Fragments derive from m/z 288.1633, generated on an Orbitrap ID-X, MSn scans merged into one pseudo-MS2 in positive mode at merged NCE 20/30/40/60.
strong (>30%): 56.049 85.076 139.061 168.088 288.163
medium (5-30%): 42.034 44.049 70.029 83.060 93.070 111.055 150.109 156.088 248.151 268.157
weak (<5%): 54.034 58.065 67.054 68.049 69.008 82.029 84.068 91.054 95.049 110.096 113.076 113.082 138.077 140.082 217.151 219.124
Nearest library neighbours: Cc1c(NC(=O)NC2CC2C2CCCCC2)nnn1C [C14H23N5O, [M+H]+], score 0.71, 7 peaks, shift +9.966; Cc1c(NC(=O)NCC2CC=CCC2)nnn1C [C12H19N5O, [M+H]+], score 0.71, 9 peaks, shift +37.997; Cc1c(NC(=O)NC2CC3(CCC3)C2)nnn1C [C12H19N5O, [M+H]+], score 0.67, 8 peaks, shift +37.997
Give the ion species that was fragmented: [M+H]+
State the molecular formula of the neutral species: C12H19F2N5O
Major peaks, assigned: 168.088 C6H10N5O+; 156.088 C5H10N5O+; 139.061 C5H7N4O+; 85.076 C4H9N2+; 56.049 C3H6N+
Annotated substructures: urea
Which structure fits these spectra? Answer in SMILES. Cc1c(NC(=O)NCC2CCCCC2(F)F)nnn1C
